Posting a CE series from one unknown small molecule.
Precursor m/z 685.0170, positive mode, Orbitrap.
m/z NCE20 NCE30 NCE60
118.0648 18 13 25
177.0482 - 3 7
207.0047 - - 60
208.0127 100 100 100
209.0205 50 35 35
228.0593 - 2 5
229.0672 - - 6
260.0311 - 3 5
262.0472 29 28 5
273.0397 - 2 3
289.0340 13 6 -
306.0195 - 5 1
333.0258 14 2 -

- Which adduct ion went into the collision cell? [M]+
- Fragment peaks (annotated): 207.0047 C9H7N2S2+
- Neutral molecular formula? C22H22N8O8PS4+
- Chemical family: Organoheterocyclic compounds > Lactams > Beta lactams
- Compound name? ceftaroline
- Candidate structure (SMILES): CCON=C(C(=O)NC1C(=O)N2C(C(=O)O)=C(Sc3nc(-c4cc[n+](C)cc4)cs3)CSC12)c1nsc(NP(=O)(O)O)n1
